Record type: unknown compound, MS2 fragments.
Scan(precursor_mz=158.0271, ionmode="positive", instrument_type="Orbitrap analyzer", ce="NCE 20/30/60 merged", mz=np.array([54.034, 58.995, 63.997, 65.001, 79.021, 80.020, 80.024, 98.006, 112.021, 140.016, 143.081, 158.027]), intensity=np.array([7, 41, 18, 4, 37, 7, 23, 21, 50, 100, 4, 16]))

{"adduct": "[M+H]+", "formula": "C6H7NO2S", "smiles": "O=C(O)CCc1nccs1", "name": "3-(2-Thiazolyl)propionic acid"}
